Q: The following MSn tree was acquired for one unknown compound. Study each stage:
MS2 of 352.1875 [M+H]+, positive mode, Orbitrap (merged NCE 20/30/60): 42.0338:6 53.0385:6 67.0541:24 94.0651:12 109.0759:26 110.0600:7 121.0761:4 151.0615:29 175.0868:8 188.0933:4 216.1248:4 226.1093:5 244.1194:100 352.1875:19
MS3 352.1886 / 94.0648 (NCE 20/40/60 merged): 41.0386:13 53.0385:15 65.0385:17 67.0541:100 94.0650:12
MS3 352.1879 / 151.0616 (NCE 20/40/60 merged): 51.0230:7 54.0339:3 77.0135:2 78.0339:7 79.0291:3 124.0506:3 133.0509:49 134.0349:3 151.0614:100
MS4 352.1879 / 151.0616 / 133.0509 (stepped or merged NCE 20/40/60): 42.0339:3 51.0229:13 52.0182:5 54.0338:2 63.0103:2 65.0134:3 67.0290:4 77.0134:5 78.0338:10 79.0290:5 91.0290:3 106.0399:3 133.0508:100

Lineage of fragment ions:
C18H22N7O+, minus C12H14N6O gives C6H8N+
1. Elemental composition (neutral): C18H21N7O
2. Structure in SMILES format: n1cnc2c(cnn2C)c1N1CCCC(C(=O)Nc2ccc(C)cn2)C1
